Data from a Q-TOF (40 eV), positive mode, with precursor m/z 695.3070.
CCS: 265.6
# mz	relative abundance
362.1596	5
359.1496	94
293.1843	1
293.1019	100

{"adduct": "[2M+Na]+", "formula": "C19H20N4O2", "fragments": "293.1019 C14H14N4NaO2+", "groups": "imide; nitrile; pyridine", "smiles": "Cc1cc(C)c(C#N)c(NCCN2C(=O)C3C4C=CC(C4)C3C2=O)n1"}
